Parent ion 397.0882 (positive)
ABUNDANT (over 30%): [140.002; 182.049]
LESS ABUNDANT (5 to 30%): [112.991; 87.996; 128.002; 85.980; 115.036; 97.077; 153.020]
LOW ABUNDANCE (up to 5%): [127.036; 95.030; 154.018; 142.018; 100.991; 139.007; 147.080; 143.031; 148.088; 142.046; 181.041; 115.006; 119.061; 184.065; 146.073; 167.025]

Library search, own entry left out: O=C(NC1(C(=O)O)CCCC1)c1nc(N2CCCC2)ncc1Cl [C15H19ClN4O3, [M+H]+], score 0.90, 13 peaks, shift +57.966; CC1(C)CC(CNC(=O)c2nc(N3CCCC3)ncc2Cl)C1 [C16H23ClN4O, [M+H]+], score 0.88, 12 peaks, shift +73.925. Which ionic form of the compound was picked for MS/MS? [M+H]+. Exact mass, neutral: 396.0801. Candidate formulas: C18H10F6N4 (-0.1 ppm), C12H27Cl2N2O4PS (+0.8 ppm), C17H15ClF2N4O3 (+2.1 ppm), C10H14F2N8O5S (+8.4 ppm); 219 CHNOPSFCl formulas within 10 ppm. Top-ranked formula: C17H15ClF2N4O3. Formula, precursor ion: C17H16ClF2N4O3+. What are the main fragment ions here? 127.036 C7H5F2+, 115.036 C6H5F2+. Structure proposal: O=C(NC(C(=O)O)c1cc(F)ccc1F)c1nc(N2CCCC2)ncc1Cl. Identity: 2-{[5-chloro-2-(pyrrolidin-1-yl)pyrimidin-4-yl]formamido}-2-(2,5-difluorophenyl)acetic acid. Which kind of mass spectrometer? Bruker timsTOF Pro 2. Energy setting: 60 eV. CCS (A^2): 192.9.
